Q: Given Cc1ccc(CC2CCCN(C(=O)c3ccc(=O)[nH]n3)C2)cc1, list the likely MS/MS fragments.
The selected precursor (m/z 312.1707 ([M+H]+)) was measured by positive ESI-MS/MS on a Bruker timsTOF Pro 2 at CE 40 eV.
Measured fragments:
- high: 105.070 [C8H9+]; 123.019 [C5H3N2O2+]; 131.086 [C10H11+]
- mid: 95.024 [C4H3N2O+]; 190.159 [C13H20N+]; 119.086 [C9H11+]; 79.054 [C6H7+]; 152.046 [C6H6N3O2+]
Collision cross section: 169.7
